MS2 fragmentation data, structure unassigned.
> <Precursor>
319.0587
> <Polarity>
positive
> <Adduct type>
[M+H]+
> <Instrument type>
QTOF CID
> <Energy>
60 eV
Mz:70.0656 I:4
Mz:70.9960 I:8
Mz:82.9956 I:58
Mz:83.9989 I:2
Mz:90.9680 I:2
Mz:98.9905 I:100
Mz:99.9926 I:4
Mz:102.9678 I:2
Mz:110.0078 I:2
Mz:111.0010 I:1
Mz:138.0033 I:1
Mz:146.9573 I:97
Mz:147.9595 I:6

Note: [M+H]+ assumed; M = 319.0587 - 1.0073 = 318.0514 Da.
Only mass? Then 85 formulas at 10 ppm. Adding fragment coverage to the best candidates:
C10H15ClF3N2O2P +0.8 ppm, 99%
C12H15FN2O3S2 +1.9 ppm, 98%
C8H14F3N4O2PS -4.1 ppm, 100%
C12H15FN2O3S2 and C8H14F3N4O2PS explain the fragments about equally well. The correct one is C12H15FN2O3S2 (+1.9 ppm, RDBE 6).
Consistent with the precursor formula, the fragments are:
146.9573 C4H3O2S2+, loss of C8H13FN2O
70.0656 C4H8N+, loss of C8H8FNO3S2; pyrrolinium (proline/pyrrolidine immonium)
The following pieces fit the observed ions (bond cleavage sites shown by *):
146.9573 *S(=O)(=O)c1cccs1
70.0656 *C1CCCN1*
Identity: 2-(3-fluoroazetidine-1-carbonyl)-1-(thiophene-2-sulfonyl)pyrrolidine, C12H15FN2O3S2, structure O=C(C1CCCN1S(=O)(=O)c1cccs1)N1CC(F)C1.
